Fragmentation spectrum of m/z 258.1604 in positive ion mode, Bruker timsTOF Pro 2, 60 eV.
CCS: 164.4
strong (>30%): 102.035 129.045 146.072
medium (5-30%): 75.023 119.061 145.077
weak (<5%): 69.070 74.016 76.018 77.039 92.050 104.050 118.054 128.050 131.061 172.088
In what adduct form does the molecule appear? [M+H]+
Computed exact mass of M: 257.1528
For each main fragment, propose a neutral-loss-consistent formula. 146.072 C8H8N3+; 129.045 C8H5N2+; 92.050 C6H6N+; 77.039 C6H5+
Calculated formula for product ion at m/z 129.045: C8H5N2+
Assign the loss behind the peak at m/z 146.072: C7H12O
Give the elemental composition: C15H19N3O
Anyone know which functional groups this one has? aniline nitrogen, benzene ring, pyrimidine
Candidate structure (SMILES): CC1CC(Nc2ncnc3ccccc23)CC(C)O1
